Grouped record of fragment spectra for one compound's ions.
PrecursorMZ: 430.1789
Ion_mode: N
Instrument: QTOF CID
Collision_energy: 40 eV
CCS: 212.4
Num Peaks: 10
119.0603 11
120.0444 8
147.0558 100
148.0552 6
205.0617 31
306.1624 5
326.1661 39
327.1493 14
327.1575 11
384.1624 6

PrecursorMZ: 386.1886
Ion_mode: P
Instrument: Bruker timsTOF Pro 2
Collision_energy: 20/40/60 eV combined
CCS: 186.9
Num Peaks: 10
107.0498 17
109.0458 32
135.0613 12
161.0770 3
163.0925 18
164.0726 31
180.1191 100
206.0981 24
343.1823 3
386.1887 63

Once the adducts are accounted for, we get 385.1807 from 430.1789 as [M+HCOO]-, 385.1813 from 386.1886 as [M+H]+.
1. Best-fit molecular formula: C21H24FN3O3
2. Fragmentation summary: from the [M+HCOO]- precursor, 205.0617 C10H9N2O3-; 147.0558 C8H7N2O-; 120.0444 C7H6NO-; 119.0603 C7H7N2-
3. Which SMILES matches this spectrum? NC(=O)COc1cccc(CNC(=O)N2CCC(Cc3ccc(F)cc3)C2)c1
